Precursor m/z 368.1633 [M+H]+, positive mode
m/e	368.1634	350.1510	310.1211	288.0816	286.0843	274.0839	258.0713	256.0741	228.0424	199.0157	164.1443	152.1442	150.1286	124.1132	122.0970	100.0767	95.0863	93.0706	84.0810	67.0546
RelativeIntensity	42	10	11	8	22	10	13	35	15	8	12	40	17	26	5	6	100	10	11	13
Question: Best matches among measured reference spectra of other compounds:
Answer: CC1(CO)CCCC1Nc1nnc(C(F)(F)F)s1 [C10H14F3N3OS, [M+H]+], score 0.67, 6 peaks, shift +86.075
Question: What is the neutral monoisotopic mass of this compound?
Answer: 367.1550
Question: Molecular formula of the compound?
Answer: C19H26ClNO4
Question: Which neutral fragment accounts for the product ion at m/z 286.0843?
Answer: C6H10
Question: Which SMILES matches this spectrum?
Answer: CC1CN(CCOc2ccc(C(=O)O)cc2Cl)CC2(CCCCC2)O1
Question: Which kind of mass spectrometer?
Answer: Bruker timsTOF Pro 2
Question: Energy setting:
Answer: 40 eV
Question: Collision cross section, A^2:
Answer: 188.7
